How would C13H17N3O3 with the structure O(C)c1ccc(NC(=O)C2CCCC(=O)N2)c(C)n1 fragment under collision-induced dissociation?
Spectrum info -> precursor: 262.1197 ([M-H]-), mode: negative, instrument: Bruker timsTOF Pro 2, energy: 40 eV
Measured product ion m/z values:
intense (above 30% of base peak) | 149.0351 [C7H5N2O2-]
moderate (5-30%) | 121.0406 [C6H5N2O-], 122.0472 [C6H6N2O-]
CCS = 163.8
